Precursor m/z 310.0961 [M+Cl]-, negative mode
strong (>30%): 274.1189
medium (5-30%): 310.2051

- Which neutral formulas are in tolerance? C12H19F2N3S (-0.3 ppm), C14H17N3O3 (-1.1 ppm), C10H21F3NO2P (+1.8 ppm), C6H19ClFN7O2 (-2.1 ppm), C8H18N7O2P (+2.7 ppm); 9 CHNOPSFCl formulas within 5 ppm
- Candidate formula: C14H17N3O3
- Parent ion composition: C14H17ClN3O3-
- Present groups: amide; phenol; benzene ring
- What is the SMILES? O=C(CCc1nc(C)no1)Nc1cc(CC)ccc1O
- Instrument: Orbitrap ID-X
- Which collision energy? 20% (normalized)
